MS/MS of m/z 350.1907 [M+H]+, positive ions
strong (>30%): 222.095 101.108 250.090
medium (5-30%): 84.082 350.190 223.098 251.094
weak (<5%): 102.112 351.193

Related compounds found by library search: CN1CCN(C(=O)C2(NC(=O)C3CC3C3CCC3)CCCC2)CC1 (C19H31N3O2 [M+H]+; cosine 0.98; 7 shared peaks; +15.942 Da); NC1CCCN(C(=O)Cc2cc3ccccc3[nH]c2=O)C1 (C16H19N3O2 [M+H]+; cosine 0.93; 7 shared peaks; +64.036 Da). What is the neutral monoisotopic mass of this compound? 349.1824. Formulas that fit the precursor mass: C18H27N3O2S (+2.9 ppm), C13H25F2N7S (-7.4 ppm), C19H28NO3P (+7.9 ppm); 38 CHNOPSFCl formulas within 10 ppm. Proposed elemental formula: C18H27N3O2S. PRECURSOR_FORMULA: C18H28N3O2S+. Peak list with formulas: 250.090 C13H16NO2S+, 222.095 C12H16NOS+, 101.108 C5H13N2+. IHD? 7. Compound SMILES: CN1CCN(C(=O)C2(NC(=O)CCc3ccsc3)CCCC2)CC1. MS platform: Bruker timsTOF Pro 2. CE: 20 eV. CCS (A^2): 177.0.
